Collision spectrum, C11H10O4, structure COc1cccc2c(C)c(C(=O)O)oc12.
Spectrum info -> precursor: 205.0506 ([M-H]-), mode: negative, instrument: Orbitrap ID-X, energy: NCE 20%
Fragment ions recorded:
- Abundant (30-100%): 161.0605
- Less abundant (5-30%): 119.0501; 133.0657; 177.0555
- Low abundance (0-5%): 103.0552; 111.0250; 131.0500; 205.0502
